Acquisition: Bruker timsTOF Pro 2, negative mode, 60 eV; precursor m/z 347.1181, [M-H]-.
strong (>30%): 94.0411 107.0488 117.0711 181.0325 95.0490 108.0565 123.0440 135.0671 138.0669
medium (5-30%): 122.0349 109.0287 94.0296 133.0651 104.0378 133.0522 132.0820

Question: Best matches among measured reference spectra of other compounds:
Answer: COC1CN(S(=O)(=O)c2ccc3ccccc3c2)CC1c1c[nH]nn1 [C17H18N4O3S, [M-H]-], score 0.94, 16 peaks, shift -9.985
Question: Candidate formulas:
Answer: C16H20N4O3S (-0.7 ppm), C13H24ClF3N2OS (+1.1 ppm), C11H26FN2O5PS (-8.7 ppm); 87 CHNOPSFCl formulas within 10 ppm
Question: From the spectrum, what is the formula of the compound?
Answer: C16H20N4O3S
Question: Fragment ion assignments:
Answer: 181.0325 C9H9O2S-; 117.0711 C9H9-; 94.0411 C4H4N3-
Question: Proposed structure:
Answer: C1CC1c1ccc(S(=O)(=O)N2CC(OC)C(c3c[nH]nn3)C2)cc1
